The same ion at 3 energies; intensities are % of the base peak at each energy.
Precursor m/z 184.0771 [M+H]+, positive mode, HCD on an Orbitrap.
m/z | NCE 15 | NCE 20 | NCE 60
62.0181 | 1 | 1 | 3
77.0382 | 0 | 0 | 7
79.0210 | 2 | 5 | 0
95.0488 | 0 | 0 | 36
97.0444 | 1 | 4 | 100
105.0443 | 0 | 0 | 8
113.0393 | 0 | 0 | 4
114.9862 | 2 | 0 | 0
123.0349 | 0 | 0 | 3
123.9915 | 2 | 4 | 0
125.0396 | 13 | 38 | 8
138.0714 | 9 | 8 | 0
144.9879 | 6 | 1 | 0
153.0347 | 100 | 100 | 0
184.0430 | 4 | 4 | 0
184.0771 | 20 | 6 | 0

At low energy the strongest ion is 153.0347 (C8H6FO2+), but at high energy 97.0444 (C6H6F+) outgrows it.
Formula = C9H10FNO2
Smiles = O=C(O)C(NC)c1ccc(F)cc1
